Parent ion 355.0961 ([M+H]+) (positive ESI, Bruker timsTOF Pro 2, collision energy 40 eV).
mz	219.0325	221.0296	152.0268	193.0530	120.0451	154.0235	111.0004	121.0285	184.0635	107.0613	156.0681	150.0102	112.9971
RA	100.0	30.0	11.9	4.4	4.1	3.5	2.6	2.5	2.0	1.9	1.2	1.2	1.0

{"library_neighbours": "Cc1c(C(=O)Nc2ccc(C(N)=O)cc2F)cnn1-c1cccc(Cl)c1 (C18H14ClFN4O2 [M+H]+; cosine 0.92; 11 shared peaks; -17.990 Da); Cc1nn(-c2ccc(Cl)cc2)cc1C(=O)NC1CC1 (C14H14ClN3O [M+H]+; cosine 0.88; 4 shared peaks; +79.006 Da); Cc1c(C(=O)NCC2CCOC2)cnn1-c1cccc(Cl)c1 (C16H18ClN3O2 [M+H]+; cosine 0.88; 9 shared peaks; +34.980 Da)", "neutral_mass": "354.0884", "candidate_formulas": "C18H15ClN4O2 (+1.3 ppm), C15H16ClFN4O3 (-1.9 ppm), C10H18F4N2O5S (+4.4 ppm), C21H13F3O2 (+5.8 ppm); 124 CHNOPSFCl formulas within 10 ppm", "formula": "C18H15ClN4O2", "precursor_ion": "C18H16ClN4O2+", "smiles": "Cc1c(C(=O)Nc2ccc(C(N)=O)cc2)cnn1-c1cccc(Cl)c1"}
